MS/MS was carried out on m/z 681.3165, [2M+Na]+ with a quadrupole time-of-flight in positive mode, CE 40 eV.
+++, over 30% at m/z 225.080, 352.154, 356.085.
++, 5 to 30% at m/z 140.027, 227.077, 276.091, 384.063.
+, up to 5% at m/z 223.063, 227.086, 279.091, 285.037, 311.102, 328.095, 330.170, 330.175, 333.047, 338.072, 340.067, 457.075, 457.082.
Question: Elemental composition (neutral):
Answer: C19H23NO4
Question: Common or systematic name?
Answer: (3aS,7aS)-2-(1-benzylcyclopropanecarbonyl)-octahydropyrano[3,4-c]pyrrole-7a-carboxylic acid
Question: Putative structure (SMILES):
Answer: O=C(N1CC2COCCC2(C(=O)O)C1)C1(Cc2ccccc2)CC1
